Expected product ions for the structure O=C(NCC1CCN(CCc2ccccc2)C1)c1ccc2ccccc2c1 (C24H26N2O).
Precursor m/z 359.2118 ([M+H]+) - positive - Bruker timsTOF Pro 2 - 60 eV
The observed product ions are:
intense [above 30% of base peak] at m/z 127.0545.
moderate [5-30%] at m/z 77.0387	105.0701	155.0496.
faint [below 5%] at m/z 79.0544	103.0544	141.0703.
CCS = 190.0
